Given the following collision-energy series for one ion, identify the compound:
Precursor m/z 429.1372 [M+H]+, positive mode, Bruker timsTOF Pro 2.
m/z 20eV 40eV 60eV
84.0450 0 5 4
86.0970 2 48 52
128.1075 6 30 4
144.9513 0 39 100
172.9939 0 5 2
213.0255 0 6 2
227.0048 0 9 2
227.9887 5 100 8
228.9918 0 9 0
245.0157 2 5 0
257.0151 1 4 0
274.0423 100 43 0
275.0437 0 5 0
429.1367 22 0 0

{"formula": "C18H25ClN4O4S", "smiles": "CC(=O)NC(C(=O)N1CC(CNC(=O)c2cc(Cl)cs2)(C(N)=O)C1)C(C)(C)C", "name": "3-{[(4-chlorothiophen-2-yl)formamido]methyl}-1-[(2R)-2-acetamido-3,3-dimethylbutanoyl]azetidine-3-carboxamide"}
